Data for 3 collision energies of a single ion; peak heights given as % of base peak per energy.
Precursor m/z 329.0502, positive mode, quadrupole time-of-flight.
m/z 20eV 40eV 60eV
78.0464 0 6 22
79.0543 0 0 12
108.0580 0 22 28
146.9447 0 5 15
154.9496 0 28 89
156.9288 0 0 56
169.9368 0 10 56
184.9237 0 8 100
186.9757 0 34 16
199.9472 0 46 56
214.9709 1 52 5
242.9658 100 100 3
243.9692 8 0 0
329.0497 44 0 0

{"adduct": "[M+H]+", "fragments": "242.9658 C9H8BrO3+; 214.9709 C8H8BrO2+; 199.9472 C7H5BrO2+; 186.9757 C7H8BrO+; 169.9368 C6H3BrO+; 154.9496 C6H4Br+; 108.0580 C7H8O+", "formula": "C13H17BrN2O3", "smiles": "COc1cc(C(=O)N2CCC(N)C2)cc(OC)c1Br"}
